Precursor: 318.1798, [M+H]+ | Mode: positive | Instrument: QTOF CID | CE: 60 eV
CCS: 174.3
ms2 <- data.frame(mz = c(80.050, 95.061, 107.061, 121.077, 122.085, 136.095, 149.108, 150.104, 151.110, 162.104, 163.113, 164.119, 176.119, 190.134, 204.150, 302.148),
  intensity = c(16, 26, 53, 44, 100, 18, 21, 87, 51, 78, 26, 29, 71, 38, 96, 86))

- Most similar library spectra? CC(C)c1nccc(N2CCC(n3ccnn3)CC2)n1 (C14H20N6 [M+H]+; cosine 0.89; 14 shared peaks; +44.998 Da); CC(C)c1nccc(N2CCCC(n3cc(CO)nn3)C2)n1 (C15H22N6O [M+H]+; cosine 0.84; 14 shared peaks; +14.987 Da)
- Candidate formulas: C12H23F4N3O2 (-0.4 ppm), C15H22F3N3O (+3.2 ppm), C17H23N3O3 (-4.5 ppm), C15H28NO4P (-9.7 ppm); 23 CHNOPSFCl formulas within 10 ppm
- Molecular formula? C15H22F3N3O
- Which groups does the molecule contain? alcohol; piperidine; pyrimidine; trifluoromethyl
- Proposed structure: CC(C)c1nccc(N2CCC(C(C)(O)C(F)(F)F)CC2)n1
